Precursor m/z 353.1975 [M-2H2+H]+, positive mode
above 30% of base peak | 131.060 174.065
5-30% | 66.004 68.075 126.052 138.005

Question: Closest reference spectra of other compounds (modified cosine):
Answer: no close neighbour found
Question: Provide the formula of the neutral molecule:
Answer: C20H28N4O2
Question: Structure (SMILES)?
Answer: CC(C)Oc1ccccc1CNCC1CC(=O)N(C)C1c1nccn1C
Question: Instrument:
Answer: Bruker timsTOF Pro 2
Question: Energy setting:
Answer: 20/40/60 eV combined
Question: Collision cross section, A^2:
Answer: 186.1
